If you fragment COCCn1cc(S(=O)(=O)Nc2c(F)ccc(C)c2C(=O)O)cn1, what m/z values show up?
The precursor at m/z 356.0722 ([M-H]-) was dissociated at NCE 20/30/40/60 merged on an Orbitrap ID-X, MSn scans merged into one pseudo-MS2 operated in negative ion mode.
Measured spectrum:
50.0035:247[C3N-] 65.0144:294[C3HN2-] 66.0348:890[C4H4N-] 88.0193:141 93.0458:999[C5H5N2-] 103.0428:302[C7H5N-] 123.0490:581 124.0568:342[C7H7FN-] 125.0720:450[C6H9N2O-] 206.0155:137 312.0821:785[C13H15FN3O3S-] 356.0717:163[C14H15FN3O5S-]
